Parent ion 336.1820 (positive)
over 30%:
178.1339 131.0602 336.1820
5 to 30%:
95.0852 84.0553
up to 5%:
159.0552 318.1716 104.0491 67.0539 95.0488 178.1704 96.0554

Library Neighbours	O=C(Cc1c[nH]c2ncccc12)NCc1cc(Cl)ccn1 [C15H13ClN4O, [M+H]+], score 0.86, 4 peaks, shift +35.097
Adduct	[M+H]+
Formula	C19H21N5O
Groups	amide; benzene ring; pyrazole
Smiles	O=C(Cc1[nH]nc2ccccc12)Nc1cc(C2CC3CCC2C3)[nH]n1
Instrument	Orbitrap ID-X
Collision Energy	stepped or merged NCE 20/30/60
